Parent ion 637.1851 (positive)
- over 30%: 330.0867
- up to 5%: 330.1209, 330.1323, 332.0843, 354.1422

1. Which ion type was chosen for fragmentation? [2M+Na]+
2. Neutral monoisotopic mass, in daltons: 307.0975
3. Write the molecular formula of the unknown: C16H18ClNO3
4. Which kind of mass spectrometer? Bruker timsTOF Pro 2
5. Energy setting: 20 eV
6. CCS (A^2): 243.0
